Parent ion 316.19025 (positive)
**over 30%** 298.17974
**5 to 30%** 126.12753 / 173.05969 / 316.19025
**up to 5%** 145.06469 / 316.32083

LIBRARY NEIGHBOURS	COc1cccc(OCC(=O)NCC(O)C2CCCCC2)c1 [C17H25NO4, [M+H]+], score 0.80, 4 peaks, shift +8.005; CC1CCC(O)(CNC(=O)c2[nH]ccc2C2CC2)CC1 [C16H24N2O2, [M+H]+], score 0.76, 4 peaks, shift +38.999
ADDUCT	[M+H]+
NEUTRAL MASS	315.1834
CANDIDATE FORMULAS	C19H25NO3 (-1.5 ppm), C13H26N5O2P (+1.8 ppm), C14H25F4NO2 (+2.6 ppm), C14H28F3NOS (-4.4 ppm); 11 CHNOPSFCl formulas within 5 ppm
FORMULA	C19H25NO3
PRECURSOR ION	C19H26NO3+
NEUTRAL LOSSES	H2O (water) to 298.17974
CLASS	Phenylpropanoids and polyketides > Phenylpropanoic acids
SMILES	O=C(O)C(CC(=O)N1CC2CCCCC2C1)Cc1ccccc1
NAME	Mitiglinide
INSTRUMENT	Orbitrap ID-X
COLLISION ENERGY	NCE 20
